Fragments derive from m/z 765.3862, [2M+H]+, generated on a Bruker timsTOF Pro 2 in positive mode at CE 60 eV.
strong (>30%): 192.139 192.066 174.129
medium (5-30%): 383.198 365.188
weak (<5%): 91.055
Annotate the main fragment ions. 383.198 C22H27N2O4+, 365.188 C22H25N2O3+, 192.139 C12H18NO+, 192.066 C10H10NO3+, 174.129 C12H16N+
Formula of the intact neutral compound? C22H26N2O4
Give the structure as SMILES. CCC(=O)Nc1ccc(O)c(C(=O)N2CCCC(CO)(c3ccccc3)C2)c1
Identify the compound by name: N-{4-hydroxy-3-[3-(hydroxymethyl)-3-phenylpiperidine-1-carbonyl]phenyl}propanamide
